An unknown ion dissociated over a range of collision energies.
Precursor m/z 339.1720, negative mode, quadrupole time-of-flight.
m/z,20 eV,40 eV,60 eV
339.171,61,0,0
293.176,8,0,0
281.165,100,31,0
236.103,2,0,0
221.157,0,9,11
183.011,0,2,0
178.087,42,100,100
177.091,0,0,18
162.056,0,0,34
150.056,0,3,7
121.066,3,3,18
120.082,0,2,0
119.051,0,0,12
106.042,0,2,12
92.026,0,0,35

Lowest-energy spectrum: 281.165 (C18H21N2O-) on top. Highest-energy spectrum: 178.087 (C10H12NO2-) on top.
{"adduct": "[M-H]-", "formula": "C20H24N2O3", "smiles": "CCN(C)C(=O)c1cccc(OCC(=O)Nc2cc(C)cc(C)c2)c1"}
